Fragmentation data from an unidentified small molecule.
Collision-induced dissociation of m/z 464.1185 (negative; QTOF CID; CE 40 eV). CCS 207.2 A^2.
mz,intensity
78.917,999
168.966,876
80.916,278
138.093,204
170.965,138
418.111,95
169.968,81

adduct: [M+HCOO]-
formula: C20H26BrN3O2
groups: amide, benzene ring, aryl bromide
smiles: C1(Cc2ccc(Br)cc2)(NC(=O)CCCc2nc(C)no2)CCCCC1
